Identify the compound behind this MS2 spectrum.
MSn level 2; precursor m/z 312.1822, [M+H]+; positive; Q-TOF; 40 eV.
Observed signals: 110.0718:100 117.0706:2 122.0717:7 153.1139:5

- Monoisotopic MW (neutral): 311.1746
- Assign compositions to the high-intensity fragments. 153.1139 C7H13N4+; 122.0717 C6H8N3+; 110.0718 C5H8N3+
- m/z 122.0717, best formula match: C6H8N3+
- Which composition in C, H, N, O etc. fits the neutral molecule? C17H21N5O
- Double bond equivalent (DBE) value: 10
- Propose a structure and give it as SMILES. C=C(CNC(=O)N(C)Cc1nnc2n1CCC2)c1ccccc1
